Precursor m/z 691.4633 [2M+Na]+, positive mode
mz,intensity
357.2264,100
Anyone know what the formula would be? C18H30N4O2
MS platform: Bruker timsTOF Pro 2
Collision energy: 20 eV
Collision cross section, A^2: 262.4
